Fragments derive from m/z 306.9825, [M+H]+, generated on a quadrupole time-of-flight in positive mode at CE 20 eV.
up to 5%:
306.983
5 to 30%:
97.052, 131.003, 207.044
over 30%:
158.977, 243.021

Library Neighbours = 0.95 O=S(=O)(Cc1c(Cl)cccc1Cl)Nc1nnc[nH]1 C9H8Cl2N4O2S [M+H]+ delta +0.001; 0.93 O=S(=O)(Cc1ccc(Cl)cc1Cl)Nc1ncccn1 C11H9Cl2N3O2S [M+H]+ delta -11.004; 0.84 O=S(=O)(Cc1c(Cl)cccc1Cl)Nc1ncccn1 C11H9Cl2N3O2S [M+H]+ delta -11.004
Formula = C9H8Cl2N4O2S
Rdbe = 7
Groups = sulfonamide; benzene ring; aryl chloride
Smiles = O=S(=O)(Cc1ccc(Cl)cc1Cl)Nc1nnc[nH]1
